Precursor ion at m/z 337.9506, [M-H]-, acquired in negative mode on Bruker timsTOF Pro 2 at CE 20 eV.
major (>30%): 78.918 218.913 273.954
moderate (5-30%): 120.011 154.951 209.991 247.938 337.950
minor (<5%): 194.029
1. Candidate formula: C10H11BrFNO4S
2. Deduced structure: CN(CCF)S(=O)(=O)c1ccc(C(=O)O)cc1Br
